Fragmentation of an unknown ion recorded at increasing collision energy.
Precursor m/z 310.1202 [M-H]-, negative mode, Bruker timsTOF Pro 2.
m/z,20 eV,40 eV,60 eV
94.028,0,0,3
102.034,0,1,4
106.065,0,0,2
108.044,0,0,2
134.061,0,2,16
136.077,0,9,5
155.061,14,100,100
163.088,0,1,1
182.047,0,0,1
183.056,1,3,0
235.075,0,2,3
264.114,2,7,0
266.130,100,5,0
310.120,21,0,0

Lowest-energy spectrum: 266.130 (C16H16N3O-) on top. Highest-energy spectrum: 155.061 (C10H7N2-) on top.
{"formula": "C17H17N3O3", "name": "(2R)-1-(2-phenylpyrimidine-5-carbonyl)piperidine-2-carboxylic acid", "smiles": "O=C(O)C1CCCCN1C(=O)c1cnc(-c2ccccc2)nc1"}
